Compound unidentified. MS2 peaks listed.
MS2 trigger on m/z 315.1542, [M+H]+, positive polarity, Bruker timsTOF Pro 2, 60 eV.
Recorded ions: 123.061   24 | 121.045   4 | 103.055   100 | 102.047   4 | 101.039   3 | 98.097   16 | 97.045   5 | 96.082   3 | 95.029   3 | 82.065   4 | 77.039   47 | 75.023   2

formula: C15H23FN2O2S
smiles: CC(NC1CCN(S(C)(=O)=O)CC1C)c1cccc(F)c1
